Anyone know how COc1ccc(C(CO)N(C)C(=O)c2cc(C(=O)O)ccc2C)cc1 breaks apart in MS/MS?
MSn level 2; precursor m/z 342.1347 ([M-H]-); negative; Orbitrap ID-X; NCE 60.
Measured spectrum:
BEGIN PEAKS
m=134.0607 i=999
m=238.0867 i=281
m=148.0764 i=272
m=91.0551 i=168
m=118.0294 i=101
m=120.0452 i=95
m=161.0476 i=90
m=222.0563 i=82
END PEAKS
